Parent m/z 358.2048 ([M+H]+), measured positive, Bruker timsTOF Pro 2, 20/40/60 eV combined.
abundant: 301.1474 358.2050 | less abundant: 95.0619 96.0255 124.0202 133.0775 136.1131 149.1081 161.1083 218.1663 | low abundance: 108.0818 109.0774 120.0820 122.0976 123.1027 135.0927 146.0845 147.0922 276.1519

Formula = C19H24FN5O
Smiles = Cn1nccc1C1C(CNC(=O)c2ccncc2F)CCCN1C1CC1
